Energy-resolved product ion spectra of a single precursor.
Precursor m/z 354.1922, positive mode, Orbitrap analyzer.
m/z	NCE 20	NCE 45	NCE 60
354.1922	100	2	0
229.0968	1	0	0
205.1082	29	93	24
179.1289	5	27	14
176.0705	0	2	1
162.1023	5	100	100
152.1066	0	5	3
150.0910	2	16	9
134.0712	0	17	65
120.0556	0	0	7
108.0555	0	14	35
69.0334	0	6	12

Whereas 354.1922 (C19H24N5O2+) is the most intense fragment under gentle conditions, 162.1023 (C9H12N3+) prevails under harsh ones.
Q: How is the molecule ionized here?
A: [M+H]+
Q: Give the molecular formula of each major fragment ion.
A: 205.1082 C10H13N4O+, 179.1289 C9H15N4+, 162.1023 C9H12N3+, 150.0910 C9H12NO+, 134.0712 C7H8N3+, 108.0555 C5H6N3+, 69.0334 C4H5O+
Q: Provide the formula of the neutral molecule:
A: C19H23N5O2
Q: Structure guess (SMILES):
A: O=C(NC1CCCN(c2cccnn2)C1)C1CCOC1c1cccnc1
